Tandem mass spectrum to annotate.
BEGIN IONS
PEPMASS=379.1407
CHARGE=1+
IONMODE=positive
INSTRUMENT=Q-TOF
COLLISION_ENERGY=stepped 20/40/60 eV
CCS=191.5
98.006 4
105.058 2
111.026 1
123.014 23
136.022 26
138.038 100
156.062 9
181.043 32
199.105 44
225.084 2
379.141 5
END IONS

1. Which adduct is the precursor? [M+H]+
2. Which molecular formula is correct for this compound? C18H20F2N4OS
3. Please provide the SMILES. Fc1ccc(F)cc1N1CCN(C(=O)NC(c2nccs2)C2CC2)CC1
